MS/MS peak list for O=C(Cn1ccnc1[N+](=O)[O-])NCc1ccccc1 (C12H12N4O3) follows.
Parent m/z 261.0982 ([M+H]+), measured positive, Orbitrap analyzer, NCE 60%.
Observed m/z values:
54.034  7% (C3H4N+) | 65.038  2% | 79.054  7% (C6H7+) | 91.054  100% (C7H7+) | 95.049  3% | 107.049  6% | 118.065  9% (C8H8N+)
